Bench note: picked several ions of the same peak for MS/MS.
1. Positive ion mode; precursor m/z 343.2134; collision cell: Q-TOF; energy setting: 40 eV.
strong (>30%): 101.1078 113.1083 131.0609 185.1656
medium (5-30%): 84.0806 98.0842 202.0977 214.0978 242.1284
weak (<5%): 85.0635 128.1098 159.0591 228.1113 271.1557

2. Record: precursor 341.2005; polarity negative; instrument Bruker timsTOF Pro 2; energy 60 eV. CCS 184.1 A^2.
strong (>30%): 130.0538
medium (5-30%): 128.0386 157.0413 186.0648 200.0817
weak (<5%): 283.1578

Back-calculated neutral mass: 342.2061 from 343.2134 as [M+H]+, 342.2078 from 341.2005 as [M-H]-.
formula: C19H26N4O2
fragments: from the [M+H]+ precursor, 202.0977 C11H12N3O+; 185.1656 C10H21N2O+; 131.0609 C8H7N2+; 113.1083 C6H13N2+; 101.1078 C5H13N2+
smiles: c1n[nH]c2cc(CC(=O)N3CCN(C4CCOCC4)CC3C)ccc12
name: 2-(1H-indazol-6-yl)-1-[(2S)-2-methyl-4-(oxan-4-yl)piperazin-1-yl]ethan-1-one
